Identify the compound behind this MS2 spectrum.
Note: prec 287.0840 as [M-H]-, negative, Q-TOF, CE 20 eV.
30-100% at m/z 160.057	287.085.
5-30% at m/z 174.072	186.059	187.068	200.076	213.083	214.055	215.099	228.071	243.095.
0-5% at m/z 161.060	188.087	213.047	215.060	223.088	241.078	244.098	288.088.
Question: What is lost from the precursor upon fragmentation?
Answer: CO2 (carbon dioxide) to 243.095
Question: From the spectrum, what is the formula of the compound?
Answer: C15H13FN2O3
Question: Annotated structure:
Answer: c12cc(F)ccc1c(C(=O)NC1(C(=O)O)CC1)cc(C)n2
Question: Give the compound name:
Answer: 1-(7-fluoro-2-methylquinoline-4-amido)cyclopropane-1-carboxylic acid
